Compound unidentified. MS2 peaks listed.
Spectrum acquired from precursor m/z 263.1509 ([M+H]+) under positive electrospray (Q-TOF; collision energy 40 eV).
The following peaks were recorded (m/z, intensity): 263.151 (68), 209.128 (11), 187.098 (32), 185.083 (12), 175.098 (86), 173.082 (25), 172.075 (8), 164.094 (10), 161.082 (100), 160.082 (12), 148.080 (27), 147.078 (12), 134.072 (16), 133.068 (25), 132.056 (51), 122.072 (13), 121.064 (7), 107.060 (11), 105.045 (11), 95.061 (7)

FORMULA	C13H18N4O2
SMILES	COCC1CN(c2cc(C)cc3ncnn23)CCO1
